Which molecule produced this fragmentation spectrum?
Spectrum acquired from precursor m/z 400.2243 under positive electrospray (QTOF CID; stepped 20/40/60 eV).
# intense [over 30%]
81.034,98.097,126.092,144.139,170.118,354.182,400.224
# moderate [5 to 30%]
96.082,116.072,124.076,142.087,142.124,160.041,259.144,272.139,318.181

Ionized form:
[M+H]+
What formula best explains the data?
C22H29N3O4
Tentative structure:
C1CC(COCC)CN(C(=O)NCc2cccc(C(=O)NCc3ccco3)c2)C1
